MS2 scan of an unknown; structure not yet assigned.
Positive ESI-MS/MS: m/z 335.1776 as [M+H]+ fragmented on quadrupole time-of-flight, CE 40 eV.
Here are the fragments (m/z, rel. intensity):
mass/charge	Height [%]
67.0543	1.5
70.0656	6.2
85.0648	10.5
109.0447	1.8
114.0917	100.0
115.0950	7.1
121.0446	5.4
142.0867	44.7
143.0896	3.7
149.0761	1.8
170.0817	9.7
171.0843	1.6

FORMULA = C18H23FN2O3
SMILES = O=C(CN1CCCCC(O)C1=O)NCC1(c2ccc(F)cc2)CC1
